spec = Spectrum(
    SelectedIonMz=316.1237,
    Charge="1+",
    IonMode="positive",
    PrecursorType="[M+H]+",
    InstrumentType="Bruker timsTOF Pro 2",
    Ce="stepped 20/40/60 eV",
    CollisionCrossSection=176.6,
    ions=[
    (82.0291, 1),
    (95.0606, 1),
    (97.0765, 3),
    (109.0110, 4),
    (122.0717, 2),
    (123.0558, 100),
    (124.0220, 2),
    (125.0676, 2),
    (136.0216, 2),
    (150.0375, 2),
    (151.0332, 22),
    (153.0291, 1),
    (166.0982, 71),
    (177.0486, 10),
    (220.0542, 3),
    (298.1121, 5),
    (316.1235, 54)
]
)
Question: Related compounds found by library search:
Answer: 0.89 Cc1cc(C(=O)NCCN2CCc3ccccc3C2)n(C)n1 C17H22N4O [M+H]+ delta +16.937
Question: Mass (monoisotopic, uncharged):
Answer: 315.1154
Question: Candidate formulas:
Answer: C15H17N5OS (+3.3 ppm), C12H15F2N5O3 (+6.8 ppm), C9H17ClF3N7 (-6.9 ppm); 42 CHNOPSFCl formulas within 10 ppm
Question: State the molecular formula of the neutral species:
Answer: C15H17N5OS
Question: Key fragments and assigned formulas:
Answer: 298.1121 C15H16N5S+, 177.0486 C9H9N2S+, 166.0982 C8H12N3O+, 151.0332 C7H7N2S+, 123.0558 C6H7N2O+
Question: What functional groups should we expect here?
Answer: amide; benzene ring; pyrazole; thiazole
Question: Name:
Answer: N-{2-[(1,3-benzothiazol-2-yl)amino]ethyl}-1,3-dimethyl-1H-pyrazole-5-carboxamide
Question: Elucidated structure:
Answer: Cc1cc(C(=O)NCCNc2nc3ccccc3s2)n(C)n1
